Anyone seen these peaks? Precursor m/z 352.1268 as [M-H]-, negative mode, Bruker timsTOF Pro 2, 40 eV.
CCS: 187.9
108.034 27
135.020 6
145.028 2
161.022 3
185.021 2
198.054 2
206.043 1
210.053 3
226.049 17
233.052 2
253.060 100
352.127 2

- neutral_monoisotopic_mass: 353.1351
- Formula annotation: C17H18F3N3O2
- Which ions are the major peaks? 253.060 C12H8F3N2O-; 161.022 C7H4F3O-; 135.020 C6H3N2O2-
- Functional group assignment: amide, primary amine, benzene ring, pyridine, trifluoromethyl
- Can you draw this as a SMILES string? CC(N)C(C)C(=O)Nc1ccc(Oc2ccc(C(F)(F)F)cc2)nc1
